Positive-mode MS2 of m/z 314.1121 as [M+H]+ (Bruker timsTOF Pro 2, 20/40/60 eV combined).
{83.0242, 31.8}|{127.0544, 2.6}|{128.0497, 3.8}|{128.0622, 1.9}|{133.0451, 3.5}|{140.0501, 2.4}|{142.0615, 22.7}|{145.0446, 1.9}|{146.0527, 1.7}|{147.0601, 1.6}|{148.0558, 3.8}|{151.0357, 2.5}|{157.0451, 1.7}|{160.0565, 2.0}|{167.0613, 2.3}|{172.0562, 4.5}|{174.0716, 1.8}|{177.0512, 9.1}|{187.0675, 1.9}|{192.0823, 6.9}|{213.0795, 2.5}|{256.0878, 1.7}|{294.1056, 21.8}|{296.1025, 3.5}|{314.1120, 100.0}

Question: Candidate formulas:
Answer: C9H17F6N3S (+0.3 ppm), C14H14F3N3O2 (+3.2 ppm), C11H18F3N3O2S (-7.5 ppm); 47 CHNOPSFCl formulas within 10 ppm
Question: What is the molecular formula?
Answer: C14H14F3N3O2
Question: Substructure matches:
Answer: alcohol, benzene ring, pyrrolidine, trifluoromethyl
Question: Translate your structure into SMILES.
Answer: Cc1nnc(N2CC(O)CC2c2ccccc2C(F)(F)F)o1
